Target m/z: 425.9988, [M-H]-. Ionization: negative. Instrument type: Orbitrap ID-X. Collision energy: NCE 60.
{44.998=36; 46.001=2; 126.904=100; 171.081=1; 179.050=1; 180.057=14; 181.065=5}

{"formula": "C20H14INO2", "diagnostic_ions": "126.904 = iodide", "smiles": "O=C1c2ccccc2C(O)(c2ccccc2)N1c1ccc(I)cc1", "name": "3-hydroxy-2-(4-iodophenyl)-3-phenyl-1-isoindolinone"}
